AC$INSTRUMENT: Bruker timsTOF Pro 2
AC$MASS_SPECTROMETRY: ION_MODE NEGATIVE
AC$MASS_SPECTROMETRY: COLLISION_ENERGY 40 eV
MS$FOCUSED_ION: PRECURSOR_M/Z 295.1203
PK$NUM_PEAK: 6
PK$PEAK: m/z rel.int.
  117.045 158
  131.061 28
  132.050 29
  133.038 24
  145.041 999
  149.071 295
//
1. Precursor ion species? [M-H]-
2. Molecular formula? C16H16N4O2
3. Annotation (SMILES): O=C(CCc1ccncc1)NCc1ccc2[nH]c(=O)[nH]c2c1
